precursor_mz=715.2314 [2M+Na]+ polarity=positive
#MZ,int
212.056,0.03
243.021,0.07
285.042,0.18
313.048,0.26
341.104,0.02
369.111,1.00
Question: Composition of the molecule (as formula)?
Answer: C15H18N6O2S
Question: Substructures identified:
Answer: ester; methoxy; thioether; pyridine; imidazole
Question: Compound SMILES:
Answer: COC(=O)c1cccn2cc(CSc3nnnn3C(C)(C)C)nc12
Question: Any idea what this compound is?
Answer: methyl 2-{[(1-tert-butyl-1H-1,2,3,4-tetrazol-5-yl)sulfanyl]methyl}imidazo[1,2-a]pyridine-8-carboxylate
Question: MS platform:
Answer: Bruker timsTOF Pro 2
Question: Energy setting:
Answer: 40 eV
Question: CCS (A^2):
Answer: 247.2
